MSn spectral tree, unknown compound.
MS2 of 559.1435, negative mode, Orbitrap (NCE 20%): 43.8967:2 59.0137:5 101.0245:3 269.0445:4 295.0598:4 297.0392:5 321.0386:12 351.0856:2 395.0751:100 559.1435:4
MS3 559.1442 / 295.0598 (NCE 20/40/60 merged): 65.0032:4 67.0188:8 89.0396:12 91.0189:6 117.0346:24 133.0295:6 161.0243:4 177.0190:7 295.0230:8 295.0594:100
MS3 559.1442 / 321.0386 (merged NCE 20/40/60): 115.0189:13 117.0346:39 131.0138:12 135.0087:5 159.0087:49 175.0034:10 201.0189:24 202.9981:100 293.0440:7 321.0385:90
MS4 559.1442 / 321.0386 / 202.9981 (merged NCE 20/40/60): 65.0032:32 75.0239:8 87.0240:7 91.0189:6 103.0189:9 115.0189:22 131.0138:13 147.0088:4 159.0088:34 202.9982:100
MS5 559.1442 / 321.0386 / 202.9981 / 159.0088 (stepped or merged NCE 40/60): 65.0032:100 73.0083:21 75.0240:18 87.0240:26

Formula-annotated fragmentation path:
C27H27O13-, minus C10H16O8 gives C17H11O5-
C27H27O13-, minus C9H18O7 gives C18H9O6-, minus C8H6O gives C10H3O5-, minus CO2 gives C9H3O3-
Q: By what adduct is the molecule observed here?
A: [M-H]-
Q: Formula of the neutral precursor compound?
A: C27H28O13
Q: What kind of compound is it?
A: Flavonoid glycosides
Q: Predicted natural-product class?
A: Shikimates and Phenylpropanoids; Flavonoids; Flavones
Q: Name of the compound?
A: Apimaysin
Q: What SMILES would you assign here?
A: c1c(O)c(C2OC(C)C(=O)C(O)C2OC2OC(C)C(O)C(O)C2O)c(O)c2c(=O)cc(-c3ccc(O)cc3)oc12
